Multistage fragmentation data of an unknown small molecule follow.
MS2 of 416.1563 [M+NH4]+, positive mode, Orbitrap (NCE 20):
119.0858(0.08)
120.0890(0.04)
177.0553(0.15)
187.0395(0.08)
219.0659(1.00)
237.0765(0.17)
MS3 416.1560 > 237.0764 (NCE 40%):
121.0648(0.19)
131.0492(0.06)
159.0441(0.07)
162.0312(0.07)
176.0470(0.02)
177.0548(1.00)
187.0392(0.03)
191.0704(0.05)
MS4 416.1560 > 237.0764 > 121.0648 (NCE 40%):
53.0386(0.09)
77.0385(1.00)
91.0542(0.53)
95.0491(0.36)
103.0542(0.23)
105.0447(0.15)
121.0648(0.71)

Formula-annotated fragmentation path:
C18H26NO10+ -(C6H13NO5)-> C12H13O5+ -(C4H4O4)-> C8H9O+
- Molecular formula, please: C18H22O10
- What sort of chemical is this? Organic oxygen compounds > Organooxygen compounds > Carbohydrates and carbohydrate conjugates
- Identify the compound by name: Cnidioside B
- Structure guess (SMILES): COc1c(OC2OC(CO)C(O)C(O)C2O)c(CCC(=O)O)cc2ccoc12
